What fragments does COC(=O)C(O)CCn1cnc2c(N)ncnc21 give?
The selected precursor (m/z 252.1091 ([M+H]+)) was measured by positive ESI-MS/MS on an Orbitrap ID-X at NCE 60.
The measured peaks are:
medium (5-30%): 61.0283,71.0490,192.0883,99.0439,89.0232,150.0775,119.0352,133.0510
tall (30-100%): 136.0618,57.0334,85.0282,117.0546
